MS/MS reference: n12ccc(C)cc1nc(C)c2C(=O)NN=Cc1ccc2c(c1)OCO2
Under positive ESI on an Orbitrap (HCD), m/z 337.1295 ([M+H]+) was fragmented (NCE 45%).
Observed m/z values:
110.060; 6% | 133.076; 5% | 145.076; 9% | 146.084; 7% | 147.091; 100% | 188.082; 23% | 189.090; 8% | 190.098; 12%
